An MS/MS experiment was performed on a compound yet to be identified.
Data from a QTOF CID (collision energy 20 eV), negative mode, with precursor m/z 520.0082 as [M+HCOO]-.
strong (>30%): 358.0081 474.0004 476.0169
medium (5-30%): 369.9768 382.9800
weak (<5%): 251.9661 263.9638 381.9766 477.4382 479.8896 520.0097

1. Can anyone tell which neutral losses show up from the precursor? CH2O2 (formic acid from the adduct) to 474.0004
2. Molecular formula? C21H18BrNO5S
3. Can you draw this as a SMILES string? O=C(c1cc2ccccc2oc1=O)N(Cc1cccc(Br)c1)C1CCS(=O)(=O)C1
4. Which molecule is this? N-[(3-bromophenyl)methyl]-N-(1,1-dioxo-1lambda6-thiolan-3-yl)-2-oxo-2H-chromene-3-carboxamide
